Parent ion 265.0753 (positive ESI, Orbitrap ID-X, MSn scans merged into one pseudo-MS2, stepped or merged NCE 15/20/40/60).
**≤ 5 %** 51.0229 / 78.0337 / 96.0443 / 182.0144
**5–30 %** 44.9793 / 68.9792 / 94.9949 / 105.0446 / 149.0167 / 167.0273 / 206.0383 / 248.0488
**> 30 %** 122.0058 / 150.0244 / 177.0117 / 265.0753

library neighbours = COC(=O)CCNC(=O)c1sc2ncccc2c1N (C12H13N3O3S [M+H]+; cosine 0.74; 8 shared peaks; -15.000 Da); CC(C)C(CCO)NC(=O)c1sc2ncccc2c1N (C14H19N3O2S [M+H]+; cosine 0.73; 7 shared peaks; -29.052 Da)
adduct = [M+H]+
candidate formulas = C11H12N4O2S (-0.3 ppm), C11H18ClO3P (-0.7 ppm), C10H14ClFN2O3 (+1.2 ppm), C6H12F4N4OS (+4.7 ppm); 18 CHNOPSFCl formulas within 5 ppm
formula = C11H12N4O2S
smiles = NC(=O)CCNC(=O)c1ccc2nc(N)sc2c1
